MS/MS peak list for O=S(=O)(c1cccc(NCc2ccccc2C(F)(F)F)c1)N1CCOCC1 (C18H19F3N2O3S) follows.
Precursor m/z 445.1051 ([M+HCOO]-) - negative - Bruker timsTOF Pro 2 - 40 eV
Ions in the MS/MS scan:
+++ (> 30 %): [145.0275 [C7H4F3-]]
++ (5–30 %): [399.1021 [C18H18F3N2O3S-]	209.0372]
+ (≤ 5 %): [150.0216	400.1007	104.0499 [C7H6N-]	225.0602	184.0098]
